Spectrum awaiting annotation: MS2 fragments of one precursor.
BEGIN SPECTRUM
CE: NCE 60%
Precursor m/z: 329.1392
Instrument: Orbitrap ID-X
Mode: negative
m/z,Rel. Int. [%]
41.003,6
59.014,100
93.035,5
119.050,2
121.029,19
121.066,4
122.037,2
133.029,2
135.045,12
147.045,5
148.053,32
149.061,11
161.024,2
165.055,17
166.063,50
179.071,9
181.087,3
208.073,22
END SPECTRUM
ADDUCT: [M-H]-
FORMULA: C19H22O5
SMILES: COc1cc(CCCOC(=O)CCc2ccc(O)cc2)ccc1O
NAME: 3-(4-hydroxy-3-methoxyphenyl)propyl 3-(4-hydroxyphenyl)propanoate
